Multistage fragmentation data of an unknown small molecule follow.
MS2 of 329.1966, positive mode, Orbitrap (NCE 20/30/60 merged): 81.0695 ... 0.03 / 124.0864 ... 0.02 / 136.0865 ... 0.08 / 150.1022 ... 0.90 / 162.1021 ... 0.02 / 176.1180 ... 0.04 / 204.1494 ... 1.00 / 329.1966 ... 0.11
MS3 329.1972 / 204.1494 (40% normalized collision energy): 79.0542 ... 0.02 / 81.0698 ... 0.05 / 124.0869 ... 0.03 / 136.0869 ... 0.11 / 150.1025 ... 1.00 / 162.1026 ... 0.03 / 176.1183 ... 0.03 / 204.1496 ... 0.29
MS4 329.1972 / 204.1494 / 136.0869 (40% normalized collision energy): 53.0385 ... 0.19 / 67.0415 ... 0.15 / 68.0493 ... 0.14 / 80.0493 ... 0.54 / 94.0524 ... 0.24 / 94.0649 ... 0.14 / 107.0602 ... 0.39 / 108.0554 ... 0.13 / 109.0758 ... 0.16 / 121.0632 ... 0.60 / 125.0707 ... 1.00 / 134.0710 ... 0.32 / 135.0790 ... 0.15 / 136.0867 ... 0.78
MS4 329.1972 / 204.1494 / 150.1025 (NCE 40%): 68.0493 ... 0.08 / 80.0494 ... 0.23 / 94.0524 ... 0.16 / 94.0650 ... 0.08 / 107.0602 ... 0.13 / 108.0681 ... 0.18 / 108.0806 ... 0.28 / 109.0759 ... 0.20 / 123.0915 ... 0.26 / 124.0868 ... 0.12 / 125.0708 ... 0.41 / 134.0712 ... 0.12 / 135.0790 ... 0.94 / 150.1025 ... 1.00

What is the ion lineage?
C18H25N4O2+, minus C6H7NO2 gives C12H18N3+, minus C5H8 gives C7H10N3+
C18H25N4O2+, minus C6H7NO2 gives C12H18N3+, minus C4H6 gives C8H12N3+
Adduct: [M+H]+
Which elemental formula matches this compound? C18H24N4O2
Top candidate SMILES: CCc1cnc(N2CCCC(COc3cccc(OC)n3)C2)nc1
Which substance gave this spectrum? 5-ethyl-2-(3-{[(6-methoxypyridin-2-yl)oxy]methyl}piperidin-1-yl)pyrimidine
